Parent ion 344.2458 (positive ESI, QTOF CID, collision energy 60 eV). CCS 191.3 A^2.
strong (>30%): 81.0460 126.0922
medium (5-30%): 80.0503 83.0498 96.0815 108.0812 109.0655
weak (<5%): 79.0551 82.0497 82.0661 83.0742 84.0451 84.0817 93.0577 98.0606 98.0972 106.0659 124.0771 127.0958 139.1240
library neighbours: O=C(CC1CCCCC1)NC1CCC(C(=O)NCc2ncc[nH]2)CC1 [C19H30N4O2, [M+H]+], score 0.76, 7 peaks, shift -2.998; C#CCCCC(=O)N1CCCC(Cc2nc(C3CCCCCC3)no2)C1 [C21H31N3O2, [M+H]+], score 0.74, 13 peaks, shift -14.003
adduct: [M+H]+
neutral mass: 343.2372
candidate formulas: C17H34N3O2P (-1.0 ppm), C13H31F2N5O3 (-2.8 ppm), C19H29N5O (+3.8 ppm), C19H37NS2 (+5.2 ppm), C18H33NO5 (+7.7 ppm); 10 CHNOPSFCl formulas within 10 ppm
formula: C19H29N5O
fragments: 139.1240 C8H15N2+; 108.0812 C7H10N+; 98.0972 C6H12N+; 96.0815 C6H10N+; 82.0661 C5H8N+; 81.0460 C4H5N2+; 80.0503 C5H6N+; 79.0551 C6H7+
smiles: c1cc(CN2CCCC(Cc3nc(C4CCCCCC4)no3)C2)n[nH]1
